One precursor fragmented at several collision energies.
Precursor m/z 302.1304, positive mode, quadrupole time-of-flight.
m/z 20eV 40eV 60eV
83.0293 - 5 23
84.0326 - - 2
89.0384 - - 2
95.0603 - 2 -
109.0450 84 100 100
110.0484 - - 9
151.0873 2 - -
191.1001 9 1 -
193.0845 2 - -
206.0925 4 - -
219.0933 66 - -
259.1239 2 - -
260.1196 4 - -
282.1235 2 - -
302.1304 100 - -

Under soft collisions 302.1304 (C16H17FN3O2+) leads; under hard collisions 109.0450 (C7H6F+) leads.
ADDUCT	[M+H]+
FORMULA	C16H16FN3O2
SMILES	C#CCN(Cc1ccc(F)cc1)C(=O)NCc1cc(C)on1
NAME	1-[(4-fluorophenyl)methyl]-3-[(5-methyl-1,2-oxazol-3-yl)methyl]-1-(prop-2-yn-1-yl)urea
